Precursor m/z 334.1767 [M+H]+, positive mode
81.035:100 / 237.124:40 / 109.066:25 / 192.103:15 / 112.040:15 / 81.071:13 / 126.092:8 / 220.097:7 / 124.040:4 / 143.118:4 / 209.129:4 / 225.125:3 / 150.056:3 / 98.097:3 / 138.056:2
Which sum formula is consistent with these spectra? C17H23N3O4. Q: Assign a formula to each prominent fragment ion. 237.124 C12H17N2O3+, 220.097 C12H14NO3+, 192.103 C11H14NO2+, 126.092 C7H12NO+, 112.040 C5H6NO2+, 109.066 C7H9O+, 81.071 C6H9+, 81.035 C5H5O+. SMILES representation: CC1CCC(C(N)=O)CN1C(=O)C1CC(=O)N(Cc2ccco2)C1. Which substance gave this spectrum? 1-{1-[(furan-2-yl)methyl]-5-oxopyrrolidine-3-carbonyl}-6-methylpiperidine-3-carboxamide. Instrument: Bruker timsTOF Pro 2. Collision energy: 40 eV. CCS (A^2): 177.9.
